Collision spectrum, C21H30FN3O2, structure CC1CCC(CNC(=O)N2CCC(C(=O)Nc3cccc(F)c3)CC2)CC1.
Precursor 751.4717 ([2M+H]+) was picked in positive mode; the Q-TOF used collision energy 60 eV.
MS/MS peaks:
m/z  Intensity %  Ion
112.076  100  C6H10NO+
206.097  6
223.123  39
249.103  23  C13H14FN2O2+
Ion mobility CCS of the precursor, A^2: 281.1
